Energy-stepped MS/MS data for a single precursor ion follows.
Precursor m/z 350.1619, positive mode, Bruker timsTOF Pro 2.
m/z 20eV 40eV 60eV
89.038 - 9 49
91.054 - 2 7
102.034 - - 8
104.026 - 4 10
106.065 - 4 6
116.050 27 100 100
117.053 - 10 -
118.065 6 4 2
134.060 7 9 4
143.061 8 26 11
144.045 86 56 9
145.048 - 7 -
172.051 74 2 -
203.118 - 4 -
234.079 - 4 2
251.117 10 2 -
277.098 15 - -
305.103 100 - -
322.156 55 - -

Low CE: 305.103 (C17H13N4O2+) most intense. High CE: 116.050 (C8H6N+) most intense.
Q: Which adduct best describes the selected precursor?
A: [M+H]+
Q: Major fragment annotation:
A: 305.103 C17H13N4O2+, 251.117 C16H15N2O+, 172.051 C9H6N3O+, 144.045 C9H6NO+, 143.061 C9H7N2+, 116.050 C8H6N+, 89.038 C7H5+
Q: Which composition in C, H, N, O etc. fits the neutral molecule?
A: C19H19N5O2
Q: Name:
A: N-ethyl-3-methyl-4-[2-(1H-1,2,3-triazol-1-yl)benzamido]benzamide
Q: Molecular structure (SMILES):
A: CCNC(=O)c1ccc(NC(=O)c2ccccc2-n2ccnn2)c(C)c1
